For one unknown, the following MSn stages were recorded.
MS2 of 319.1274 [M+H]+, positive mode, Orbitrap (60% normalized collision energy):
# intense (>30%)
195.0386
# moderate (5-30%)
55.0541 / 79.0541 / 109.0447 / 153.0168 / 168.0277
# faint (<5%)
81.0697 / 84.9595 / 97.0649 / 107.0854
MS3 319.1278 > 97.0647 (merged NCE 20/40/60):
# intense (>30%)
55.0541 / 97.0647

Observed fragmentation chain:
C17H20FN2OS+ -(C11H11FN2S)-> C6H9O+
- Top-ranked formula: C17H19FN2OS
- Any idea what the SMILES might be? O=C(CCC1CCCC1)Nc1nc(-c2ccc(F)cc2)cs1
